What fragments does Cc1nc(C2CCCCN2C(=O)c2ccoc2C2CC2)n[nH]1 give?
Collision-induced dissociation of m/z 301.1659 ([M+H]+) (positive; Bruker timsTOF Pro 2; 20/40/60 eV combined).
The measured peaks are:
m/z: 77.038, 79.054, 107.049, 135.044, 150.103, 165.114, 193.109, 301.166
Relative intensity: 56, 38, 81, 100, 2, 3, 23, 34
